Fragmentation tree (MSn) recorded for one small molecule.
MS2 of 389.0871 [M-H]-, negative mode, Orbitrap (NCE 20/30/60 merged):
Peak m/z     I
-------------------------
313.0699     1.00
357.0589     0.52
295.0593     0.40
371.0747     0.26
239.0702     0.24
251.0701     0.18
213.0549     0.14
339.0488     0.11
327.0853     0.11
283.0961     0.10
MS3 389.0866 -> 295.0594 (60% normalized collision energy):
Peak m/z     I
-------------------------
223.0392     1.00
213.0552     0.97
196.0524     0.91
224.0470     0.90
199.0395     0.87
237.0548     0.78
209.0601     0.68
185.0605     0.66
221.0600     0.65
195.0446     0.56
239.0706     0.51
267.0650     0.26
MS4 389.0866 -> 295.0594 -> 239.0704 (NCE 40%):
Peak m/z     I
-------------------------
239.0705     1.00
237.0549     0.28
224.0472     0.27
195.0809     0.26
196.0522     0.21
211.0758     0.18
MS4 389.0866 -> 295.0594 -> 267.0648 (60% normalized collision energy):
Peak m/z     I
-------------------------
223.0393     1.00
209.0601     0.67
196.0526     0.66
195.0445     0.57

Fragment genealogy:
C19H17O9- -(C2H6O4)-> C17H11O5- -(C2O2)-> C15H11O3-
C19H17O9- -(C2H6O4)-> C17H11O5- -(CO)-> C16H11O4-
Formula: C19H18O9
Smiles: COCc1c(O)c(C(=O)O)c(C)c2c1OC(=O)c1c(C)cc(O)c(CO)c1O2
